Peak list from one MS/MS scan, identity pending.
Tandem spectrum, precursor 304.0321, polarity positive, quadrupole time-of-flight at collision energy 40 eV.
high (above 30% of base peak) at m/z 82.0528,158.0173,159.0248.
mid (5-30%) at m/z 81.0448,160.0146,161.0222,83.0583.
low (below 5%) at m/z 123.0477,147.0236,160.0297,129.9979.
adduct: [M+H]+
formula: C11H11ClFN3O2S
name: N-(3-chloro-4-fluorophenyl)-N,1-dimethyl-1H-pyrazole-4-sulfonamide
smiles: CN(c1ccc(F)c(Cl)c1)S(=O)(=O)c1cnn(C)c1
